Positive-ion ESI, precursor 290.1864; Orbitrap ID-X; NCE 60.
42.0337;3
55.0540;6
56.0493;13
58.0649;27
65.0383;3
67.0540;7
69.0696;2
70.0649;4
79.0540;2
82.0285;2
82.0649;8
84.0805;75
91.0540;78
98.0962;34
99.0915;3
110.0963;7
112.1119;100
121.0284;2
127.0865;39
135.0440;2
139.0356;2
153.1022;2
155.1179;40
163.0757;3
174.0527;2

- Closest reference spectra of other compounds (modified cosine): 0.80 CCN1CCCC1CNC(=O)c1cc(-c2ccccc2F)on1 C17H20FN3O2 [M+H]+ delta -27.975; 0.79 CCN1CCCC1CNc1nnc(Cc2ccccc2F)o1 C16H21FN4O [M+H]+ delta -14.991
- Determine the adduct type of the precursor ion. [M+H]+
- So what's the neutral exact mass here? 289.1790
- Formula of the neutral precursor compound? C16H23N3O2
- What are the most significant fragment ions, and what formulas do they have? 155.1179 C8H15N2O+; 127.0865 C6H11N2O+; 112.1119 C7H14N+; 91.0540 C7H7+; 84.0805 C5H10N+
- Candidate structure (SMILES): C1CC(CNC(=O)C(=O)NCc2ccccc2)N(CC)C1
